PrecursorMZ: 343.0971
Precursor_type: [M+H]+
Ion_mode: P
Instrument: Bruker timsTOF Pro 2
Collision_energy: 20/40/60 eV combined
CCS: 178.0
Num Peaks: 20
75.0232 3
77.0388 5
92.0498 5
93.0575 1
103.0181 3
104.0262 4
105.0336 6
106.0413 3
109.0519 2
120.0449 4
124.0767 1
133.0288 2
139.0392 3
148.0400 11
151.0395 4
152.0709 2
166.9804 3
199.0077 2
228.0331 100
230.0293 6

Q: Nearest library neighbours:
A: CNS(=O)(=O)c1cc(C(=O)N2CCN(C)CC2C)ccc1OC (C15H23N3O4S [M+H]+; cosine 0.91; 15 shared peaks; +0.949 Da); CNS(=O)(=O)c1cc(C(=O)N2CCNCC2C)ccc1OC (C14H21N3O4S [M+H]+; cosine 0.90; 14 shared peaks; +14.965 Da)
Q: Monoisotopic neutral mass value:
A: 342.0886
Q: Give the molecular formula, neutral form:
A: C14H18N2O6S
Q: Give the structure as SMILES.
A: c1(OC)ccc(C(=O)N(CC(=O)O)C2CC2)cc1S(=O)(=O)NC
